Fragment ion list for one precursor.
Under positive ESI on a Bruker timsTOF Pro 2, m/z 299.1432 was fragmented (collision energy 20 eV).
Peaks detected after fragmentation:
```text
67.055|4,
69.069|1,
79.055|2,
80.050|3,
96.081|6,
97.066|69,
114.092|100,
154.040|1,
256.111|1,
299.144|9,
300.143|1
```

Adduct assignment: [M+H]+. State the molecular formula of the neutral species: C14H22N2O3S. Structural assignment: CCc1ccccc1S(=O)(=O)NC1(CN)CCOCC1.
